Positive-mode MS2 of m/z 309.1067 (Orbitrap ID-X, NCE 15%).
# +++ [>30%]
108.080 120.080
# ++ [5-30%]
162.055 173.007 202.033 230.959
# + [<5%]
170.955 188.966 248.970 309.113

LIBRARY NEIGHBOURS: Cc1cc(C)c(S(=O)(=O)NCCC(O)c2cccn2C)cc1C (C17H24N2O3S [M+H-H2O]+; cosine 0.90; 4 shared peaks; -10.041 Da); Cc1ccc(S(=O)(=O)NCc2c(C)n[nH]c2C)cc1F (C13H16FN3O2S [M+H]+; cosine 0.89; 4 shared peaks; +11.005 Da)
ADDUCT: [M+H-H2O]+
FORMULA: C15H19FN2O3S
RDBE: 7
GROUPS: alcohol; sulfonamide; benzene ring; aryl fluoride
SMILES: Cc1cc(S(=O)(=O)NCCC(O)c2cccn2C)ccc1F
